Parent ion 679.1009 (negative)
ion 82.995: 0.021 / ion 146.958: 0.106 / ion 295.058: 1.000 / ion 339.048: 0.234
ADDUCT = [2M-H]-
FORMULA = C14H16N2O4S2
PRECURSOR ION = C28H31N4O8S4-
GROUPS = carboxylic acid, sulfonamide, pyridine, thiophene
SMILES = c1cncc(CN(C(C)C)S(=O)(=O)c2csc(C(=O)O)c2)c1
INSTRUMENT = Bruker timsTOF Pro 2
COLLISION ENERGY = stepped 20/40/60 eV
CCS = 258.9
